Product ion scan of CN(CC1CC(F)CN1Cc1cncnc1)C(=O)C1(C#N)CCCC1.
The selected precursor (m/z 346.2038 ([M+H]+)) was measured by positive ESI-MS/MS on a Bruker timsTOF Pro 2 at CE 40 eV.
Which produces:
194.1094:100[C10H13FN3+] 93.0451:100[C5H5N2+] 95.0607:47[C5H7N2+] 174.1022:20[C10H12N3+] 165.1026:18[C9H13N2O+] 80.0500:16[C5H6N+] 122.0714:15[C6H8N3+] 94.0652:12[C6H8N+] 215.1174:10[C13H15N2O+] 252.1523:8[C13H19FN3O+] 66.0343:7[C4H4N+] 68.0498:6[C4H6N+]
CCS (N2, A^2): 180.9
